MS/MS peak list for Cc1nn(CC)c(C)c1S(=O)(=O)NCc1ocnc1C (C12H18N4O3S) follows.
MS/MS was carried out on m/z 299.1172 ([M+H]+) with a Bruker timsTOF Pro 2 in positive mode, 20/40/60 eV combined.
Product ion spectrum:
DOMINANT (> 30 %): 204.081 [C7H14N3O2S+], 299.118 [C12H19N4O3S+] | INTERMEDIATE (5–30 %): 95.061 [C5H7N2+], 96.045 [C5H6NO+], 96.069 [C5H8N2+], 97.077 [C5H9N2+], 109.076 [C6H9N2+], 125.108 [C7H13N2+], 159.023 [C5H7N2O2S+], 176.049 [C5H10N3O2S+], 187.054 [C7H11N2O2S+] | MINOR (≤ 5 %): 111.056 [C5H7N2O+], 124.100 [C7H12N2+], 139.087, 141.012 [C5H5N2OS+], 216.081 [C8H14N3O2S+]
Collision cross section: 162.1
